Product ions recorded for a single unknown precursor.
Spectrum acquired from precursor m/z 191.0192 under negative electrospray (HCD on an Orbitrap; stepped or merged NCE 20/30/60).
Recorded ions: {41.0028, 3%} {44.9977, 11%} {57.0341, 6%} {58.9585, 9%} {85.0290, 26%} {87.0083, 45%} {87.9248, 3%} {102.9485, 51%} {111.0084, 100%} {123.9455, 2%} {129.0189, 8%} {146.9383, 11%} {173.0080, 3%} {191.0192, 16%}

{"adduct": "[M-H]-", "neutral_mass": "192.0270", "precursor_ion": "C6H7O7-", "fragments": "129.0189 C5H5O4-, 111.0084 C5H3O3-, 87.0083 C3H3O3-, 85.0290 C4H5O2-, 44.9977 CHO2-", "formula": "C6H8O7", "rdbe": "3", "class": "Carboxylic acids and derivatives / Tricarboxylic acids and derivatives", "np_class": "Fatty acids; Fatty Acids and Conjugates", "groups": "carboxylic acid, alcohol", "smiles": "O=C(O)CC(O)(CC(=O)O)C(=O)O", "name": "citric acid", "reported_from": "Caenorhabditis elegans, Aronia melanocarpa, Vaccinium macrocarpon, among others"}
